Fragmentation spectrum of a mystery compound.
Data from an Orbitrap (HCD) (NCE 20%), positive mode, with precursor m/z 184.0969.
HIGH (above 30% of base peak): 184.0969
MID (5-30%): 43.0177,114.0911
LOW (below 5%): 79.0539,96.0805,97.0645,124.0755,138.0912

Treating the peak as [M+H]+ leaves a neutral of 184.0969 - 1.0073 = 183.0896 Da.
With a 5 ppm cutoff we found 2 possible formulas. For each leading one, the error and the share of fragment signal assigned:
C9H13NO3 +0.4 ppm, 100%
C7H15F2NS +1.6 ppm, 0%
Fragment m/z 43.0177 (C2H3O+) is derivable from C9H13NO3 only; C7H15F2NS lacks the atoms for it.
The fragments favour C9H13NO3 (+0.4 ppm; RDBE 4).
Fragment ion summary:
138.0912 C8H12NO+, loss of formic acid (or H2O + CO) (CH2O2)
96.0805 C6H10N+, loss of C3H4O3
43.0177 C2H3O+, loss of C7H11NO2
Which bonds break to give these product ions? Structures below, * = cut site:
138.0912 *C(CC)c1c(C)noc1C
Name: 2-(dimethyl-1,2-oxazol-4-yl)butanoic acid; Formula: C9H13NO3; SMILES: CCC(C(=O)O)c1c(C)noc1C
